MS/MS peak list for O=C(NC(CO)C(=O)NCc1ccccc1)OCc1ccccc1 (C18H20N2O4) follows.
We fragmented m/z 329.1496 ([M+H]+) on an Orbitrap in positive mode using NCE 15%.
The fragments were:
W (<5%): [267.149 [C17H19N2O+]]
M (5-30%): [150.091 [C9H12NO+]	181.101	198.127]
S (>30%): [91.054 [C7H7+]	285.159 [C17H21N2O2+]]
